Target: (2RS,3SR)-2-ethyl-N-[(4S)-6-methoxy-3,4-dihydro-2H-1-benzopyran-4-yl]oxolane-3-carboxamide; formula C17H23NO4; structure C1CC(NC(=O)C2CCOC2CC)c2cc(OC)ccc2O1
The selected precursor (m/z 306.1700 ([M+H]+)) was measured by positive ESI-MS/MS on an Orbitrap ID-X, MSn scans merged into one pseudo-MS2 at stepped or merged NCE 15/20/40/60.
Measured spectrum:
(51.0229 | 0.09)
(69.0334 | 0.11)
(77.0386 | 0.20)
(79.0542 | 0.20)
(91.0543 | 0.21)
(95.0491 | 0.22)
(103.0542 | 0.29)
(105.0698 | 0.38)
(120.0570 | 0.08)
(135.0804 | 0.42)
(144.1018 | 0.12)
(163.0753 | 1.00)
